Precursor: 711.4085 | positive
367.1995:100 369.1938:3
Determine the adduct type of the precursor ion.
[2M+Na]+
Which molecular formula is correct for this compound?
C20H28N2O3
MS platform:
Bruker timsTOF Pro 2
Which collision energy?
40 eV
Collision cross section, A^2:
269.8
